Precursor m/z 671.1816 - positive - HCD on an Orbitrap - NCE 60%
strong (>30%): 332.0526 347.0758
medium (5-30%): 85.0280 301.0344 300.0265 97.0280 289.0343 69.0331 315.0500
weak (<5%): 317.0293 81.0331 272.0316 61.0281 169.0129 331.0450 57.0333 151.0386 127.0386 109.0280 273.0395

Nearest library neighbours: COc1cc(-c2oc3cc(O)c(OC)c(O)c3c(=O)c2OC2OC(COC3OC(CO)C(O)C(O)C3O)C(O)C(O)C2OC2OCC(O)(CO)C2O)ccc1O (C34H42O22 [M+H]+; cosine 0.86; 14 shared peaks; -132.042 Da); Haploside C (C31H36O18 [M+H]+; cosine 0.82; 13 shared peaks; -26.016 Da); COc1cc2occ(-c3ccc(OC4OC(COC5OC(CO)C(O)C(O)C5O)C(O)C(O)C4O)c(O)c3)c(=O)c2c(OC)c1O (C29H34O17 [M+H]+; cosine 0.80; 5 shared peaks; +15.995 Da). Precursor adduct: [M+H]+. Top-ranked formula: C29H34O18. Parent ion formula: C29H35O18+. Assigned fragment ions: 347.0758 C17H15O8+; 332.0526 C16H12O8+; 85.0280 C4H5O2+. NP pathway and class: Shikimates and Phenylpropanoids > Flavonoids > Flavonols. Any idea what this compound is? Limocitrin 3-O-sophoroside. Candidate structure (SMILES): COc1cc(-c2oc3c(OC)c(O)cc(O)c3c(=O)c2OC2OC(CO)C(O)C(O)C2OC2OC(CO)C(O)C(O)C2O)ccc1O. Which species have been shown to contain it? Paeonia tenuifolia.
